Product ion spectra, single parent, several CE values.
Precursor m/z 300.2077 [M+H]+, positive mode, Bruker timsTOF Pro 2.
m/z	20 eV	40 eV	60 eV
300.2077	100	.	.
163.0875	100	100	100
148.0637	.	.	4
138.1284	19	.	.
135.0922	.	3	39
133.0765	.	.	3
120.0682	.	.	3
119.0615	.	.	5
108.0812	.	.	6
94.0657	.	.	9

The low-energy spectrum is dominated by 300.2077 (C18H26N3O+), the high-energy spectrum by 163.0875 (C9H11N2O+).
Question: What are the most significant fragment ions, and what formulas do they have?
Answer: 163.0875 C9H11N2O+; 138.1284 C9H16N+; 135.0922 C8H11N2+
Question: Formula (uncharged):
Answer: C18H25N3O
Question: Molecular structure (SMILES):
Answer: Cc1cc(C)c(NC(=O)N2C3CCC2CC2(CC2)C3)c(C)n1
